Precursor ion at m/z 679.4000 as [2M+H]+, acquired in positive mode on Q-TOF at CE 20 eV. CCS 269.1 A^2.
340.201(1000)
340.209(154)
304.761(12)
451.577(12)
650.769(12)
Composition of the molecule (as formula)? C20H25N3O2. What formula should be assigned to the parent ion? C40H51N6O4+.
